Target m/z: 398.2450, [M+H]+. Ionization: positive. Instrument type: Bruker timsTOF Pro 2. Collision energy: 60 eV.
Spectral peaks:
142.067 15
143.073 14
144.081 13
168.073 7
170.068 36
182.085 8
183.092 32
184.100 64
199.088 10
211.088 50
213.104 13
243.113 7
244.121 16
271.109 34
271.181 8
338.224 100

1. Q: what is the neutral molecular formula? C23H31N3O3
2. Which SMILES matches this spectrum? CCCC1CCCN(C(=O)c2ccc(-n3nc(C)c(CCC(=O)O)c3C)cc2)C1
3. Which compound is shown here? 3-{3,5-dimethyl-1-[4-(3-propylpiperidine-1-carbonyl)phenyl]-1H-pyrazol-4-yl}propanoic acid
